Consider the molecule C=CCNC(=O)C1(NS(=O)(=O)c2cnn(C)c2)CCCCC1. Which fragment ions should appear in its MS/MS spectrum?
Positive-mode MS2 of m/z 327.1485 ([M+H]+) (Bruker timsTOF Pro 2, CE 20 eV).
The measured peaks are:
Ion at 327.1491, int. 6 "C14H23N4O3S+"
Ion at 281.1437, int. 5 "C13H21N4OS+"
Ion at 245.0966, int. 5 "C10H17N2O3S+"
Ion at 244.0942, int. 7
Ion at 242.0968, int. 89 "C10H16N3O2S+"
Ion at 166.1236, int. 100 "C10H16NO+"
Ion at 162.0340, int. 7
Ion at 145.0072, int. 10 "C4H5N2O2S+"
Ion at 109.0650, int. 7 "C7H9O+"
Ion at 98.0967, int. 24 "C6H12N+"
Ion at 84.0447, int. 9 "C4H6NO+"
Ion at 83.0856, int. 3 "C6H11+"
Collision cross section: 174.0
